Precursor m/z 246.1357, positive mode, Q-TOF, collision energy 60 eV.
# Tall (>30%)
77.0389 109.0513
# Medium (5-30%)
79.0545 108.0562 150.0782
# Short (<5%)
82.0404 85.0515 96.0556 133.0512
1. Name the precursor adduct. [M+H]+
2. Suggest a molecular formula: C12H15N5O
3. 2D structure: Cc1cc(NC2C=CC(CO)C2)n2ncnc2n1
